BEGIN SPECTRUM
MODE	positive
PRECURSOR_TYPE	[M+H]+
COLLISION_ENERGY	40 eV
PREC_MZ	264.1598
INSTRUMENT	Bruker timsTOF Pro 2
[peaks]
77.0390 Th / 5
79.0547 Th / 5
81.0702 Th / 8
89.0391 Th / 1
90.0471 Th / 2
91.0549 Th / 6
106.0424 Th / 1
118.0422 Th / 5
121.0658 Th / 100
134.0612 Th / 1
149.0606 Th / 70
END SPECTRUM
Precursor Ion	C15H22NO3+
Formula	C15H21NO3
Rdbe	6
Groups	ester, alcohol, methoxy, secondary amine, benzene ring
Smiles	COC(=O)c1ccc(CNC2CCCC2CO)cc1
